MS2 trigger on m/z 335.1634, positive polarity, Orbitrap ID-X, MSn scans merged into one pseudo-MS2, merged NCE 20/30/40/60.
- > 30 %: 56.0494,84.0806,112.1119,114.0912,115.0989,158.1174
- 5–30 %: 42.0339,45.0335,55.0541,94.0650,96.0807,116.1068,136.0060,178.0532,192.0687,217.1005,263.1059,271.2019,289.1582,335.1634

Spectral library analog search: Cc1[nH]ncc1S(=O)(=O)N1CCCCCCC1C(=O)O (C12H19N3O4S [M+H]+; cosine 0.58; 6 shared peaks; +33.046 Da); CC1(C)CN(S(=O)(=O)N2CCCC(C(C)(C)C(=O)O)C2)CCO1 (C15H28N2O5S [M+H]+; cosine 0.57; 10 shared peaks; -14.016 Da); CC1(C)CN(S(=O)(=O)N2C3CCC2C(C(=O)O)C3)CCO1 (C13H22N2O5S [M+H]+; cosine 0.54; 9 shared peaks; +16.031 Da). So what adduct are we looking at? [M+H]+. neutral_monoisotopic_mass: 334.1562. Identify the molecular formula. C14H26N2O5S. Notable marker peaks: 84.0806 = tetrahydropyridinium (piperidine type). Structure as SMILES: CC1(C)CCN(S(=O)(=O)N2CCOC(C)(C)C2)C(C(=O)O)C1.
